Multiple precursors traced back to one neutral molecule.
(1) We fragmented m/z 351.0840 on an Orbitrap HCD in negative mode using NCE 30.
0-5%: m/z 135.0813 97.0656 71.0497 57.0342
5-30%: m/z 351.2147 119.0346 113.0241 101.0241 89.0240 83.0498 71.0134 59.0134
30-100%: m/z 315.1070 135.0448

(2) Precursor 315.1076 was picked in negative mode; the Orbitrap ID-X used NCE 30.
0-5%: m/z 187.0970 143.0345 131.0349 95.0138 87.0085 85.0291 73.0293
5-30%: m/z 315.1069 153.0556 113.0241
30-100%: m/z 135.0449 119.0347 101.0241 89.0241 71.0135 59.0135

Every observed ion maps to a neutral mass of 316.1146 from 351.0840 as [M+Cl]-, 316.1149 from 315.1076 as [M-H]-.
Proposed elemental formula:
C14H20O8
What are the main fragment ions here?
from the [M-H]- precursor, 135.0449 C8H7O2-, 101.0241 C4H5O3-, 89.0241 C3H5O3-, 71.0135 C3H3O2-, 59.0135 C2H3O2-
Name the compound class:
Organic oxygen compounds > Organooxygen compounds > Carbohydrates and carbohydrate conjugates
Which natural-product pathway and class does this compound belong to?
Shikimates and Phenylpropanoids; Phenylethanoids (C6-C2)
Compound:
dopaol beta-D-glucoside
Which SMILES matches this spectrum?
C1(O)C(OCCc2ccc(O)c(O)c2)OC(CO)C(O)C1O
